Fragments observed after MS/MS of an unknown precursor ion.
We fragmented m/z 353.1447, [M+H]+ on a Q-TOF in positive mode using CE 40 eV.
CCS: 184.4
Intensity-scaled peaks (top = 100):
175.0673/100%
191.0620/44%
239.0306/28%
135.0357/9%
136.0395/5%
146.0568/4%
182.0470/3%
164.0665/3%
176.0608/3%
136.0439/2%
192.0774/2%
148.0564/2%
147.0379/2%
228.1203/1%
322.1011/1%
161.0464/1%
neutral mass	352.1369
precursor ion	C16H22FN4O2S+
fragments	175.0673 C10H8FN2+
formula	C16H21FN4O2S
rdbe	8
groups	secondary amine, sulfonamide, benzene ring, piperidine, pyrazole, aryl fluoride
smiles	CNC1CCN(S(=O)(=O)c2ccc(-n3cc(C)cn3)c(F)c2)CC1
